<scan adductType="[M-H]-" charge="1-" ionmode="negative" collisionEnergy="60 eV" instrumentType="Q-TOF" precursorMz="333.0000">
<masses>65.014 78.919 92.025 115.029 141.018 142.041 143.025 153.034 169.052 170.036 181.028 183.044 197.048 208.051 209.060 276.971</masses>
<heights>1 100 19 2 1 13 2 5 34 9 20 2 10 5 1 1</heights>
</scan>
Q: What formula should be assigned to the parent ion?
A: C13H10BrN4O2-
Q: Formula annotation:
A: C13H11BrN4O2
Q: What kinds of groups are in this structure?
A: lactam, aniline nitrogen, benzene ring, pyrimidine, aryl bromide
Q: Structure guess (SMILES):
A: CC1Oc2ccc(Nc3ncncc3Br)cc2NC1=O
